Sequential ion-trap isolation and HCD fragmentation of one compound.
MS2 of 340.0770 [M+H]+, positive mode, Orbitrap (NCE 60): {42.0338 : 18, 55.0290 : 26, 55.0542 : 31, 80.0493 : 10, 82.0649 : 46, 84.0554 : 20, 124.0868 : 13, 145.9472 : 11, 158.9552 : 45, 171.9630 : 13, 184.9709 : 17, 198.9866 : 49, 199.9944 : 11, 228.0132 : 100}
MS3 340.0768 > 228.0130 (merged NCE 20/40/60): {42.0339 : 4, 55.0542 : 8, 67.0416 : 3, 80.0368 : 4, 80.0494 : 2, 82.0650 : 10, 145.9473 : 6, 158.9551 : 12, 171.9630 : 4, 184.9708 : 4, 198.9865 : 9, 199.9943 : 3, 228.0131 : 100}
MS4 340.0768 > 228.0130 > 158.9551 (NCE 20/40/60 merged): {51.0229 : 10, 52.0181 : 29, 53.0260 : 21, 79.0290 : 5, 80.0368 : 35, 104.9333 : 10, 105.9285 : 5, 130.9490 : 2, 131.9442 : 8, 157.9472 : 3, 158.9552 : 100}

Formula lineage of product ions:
C13H19BrN5O+ -(C5H8N2O)-> C8H11BrN3+ -(C4H7N)-> C4H4BrN2+
1. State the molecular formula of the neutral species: C13H18BrN5O
2. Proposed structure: N1(Cc2nc(C(C)C)no2)CC(Cn2cc(Br)cn2)C1
